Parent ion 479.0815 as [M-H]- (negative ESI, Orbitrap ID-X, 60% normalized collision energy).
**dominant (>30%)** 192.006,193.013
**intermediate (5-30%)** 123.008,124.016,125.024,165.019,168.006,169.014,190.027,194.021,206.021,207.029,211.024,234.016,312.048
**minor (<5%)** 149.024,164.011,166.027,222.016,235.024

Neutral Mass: 480.0904
Precursor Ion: C21H19O13-
Fragments: 234.016 C11H6O6-, 211.024 C9H7O6-, 207.029 C10H7O5-, 194.021 C9H6O5-, 193.013 C9H5O5-, 192.006 C9H4O5-, 169.014 C7H5O5-, 125.024 C6H5O3-
Diagnostic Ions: 169.014 = gallate
Formula: C21H20O13
Np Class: Shikimates and Phenylpropanoids; Coumarins
Smiles: COc1c(O)cc2c(c1O)C1OC(COC(=O)c3cc(O)c(O)c(O)c3)C(O)C(O)C1OC2=O
Name: 11-o-Galloylbergenin
